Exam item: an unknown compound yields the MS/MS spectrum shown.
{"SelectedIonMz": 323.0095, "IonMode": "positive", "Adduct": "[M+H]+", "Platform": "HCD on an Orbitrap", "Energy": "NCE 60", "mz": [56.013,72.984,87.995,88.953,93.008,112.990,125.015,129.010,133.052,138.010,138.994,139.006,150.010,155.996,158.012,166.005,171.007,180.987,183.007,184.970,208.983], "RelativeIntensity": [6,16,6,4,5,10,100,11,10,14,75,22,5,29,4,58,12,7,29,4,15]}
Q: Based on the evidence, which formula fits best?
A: C13H8Cl2N4O2
Q: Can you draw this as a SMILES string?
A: O=C(Cn1nc2ccc(Cl)nn2c1=O)c1ccc(Cl)cc1
